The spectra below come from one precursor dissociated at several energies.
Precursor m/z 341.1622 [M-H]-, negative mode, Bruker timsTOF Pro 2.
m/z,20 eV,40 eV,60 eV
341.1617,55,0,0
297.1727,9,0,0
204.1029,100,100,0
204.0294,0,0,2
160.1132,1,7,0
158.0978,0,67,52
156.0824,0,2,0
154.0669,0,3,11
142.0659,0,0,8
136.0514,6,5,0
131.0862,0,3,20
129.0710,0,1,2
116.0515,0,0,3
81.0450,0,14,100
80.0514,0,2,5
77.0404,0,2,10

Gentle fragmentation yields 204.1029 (C12H14NO2-) as the main ion, while stronger fragmentation makes 81.0450 (C4H5N2-) the main ion.
FRAGMENTS	204.1029 C12H14NO2-; 158.0978 C11H12N-; 131.0862 C10H11-; 81.0450 C4H5N2-; 77.0404 C6H5-
FORMULA	C18H22N4O3
SMILES	Cn1cc(CNC(=O)N2CCC(c3ccccc3C(=O)O)CC2)cn1
NAME	2-(1-{[(1-methyl-1H-pyrazol-4-yl)methyl]carbamoyl}piperidin-4-yl)benzoic acid
